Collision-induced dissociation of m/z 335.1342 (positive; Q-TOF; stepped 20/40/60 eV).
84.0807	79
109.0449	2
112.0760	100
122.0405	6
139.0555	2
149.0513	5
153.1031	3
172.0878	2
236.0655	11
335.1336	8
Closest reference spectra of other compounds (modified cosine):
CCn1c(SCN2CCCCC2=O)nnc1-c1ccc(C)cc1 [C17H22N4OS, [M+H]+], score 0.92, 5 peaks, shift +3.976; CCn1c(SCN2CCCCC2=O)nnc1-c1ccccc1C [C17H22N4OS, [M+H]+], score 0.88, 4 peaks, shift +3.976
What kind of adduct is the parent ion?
[M+H]+
Best-fit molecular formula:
C16H19FN4OS
Assigned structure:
CCn1c(SCN2CCCCC2=O)nnc1-c1ccc(F)cc1
Structure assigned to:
1-({[4-ethyl-5-(4-fluorophenyl)-4H-1,2,4-triazol-3-yl]sulfanyl}methyl)piperidin-2-one
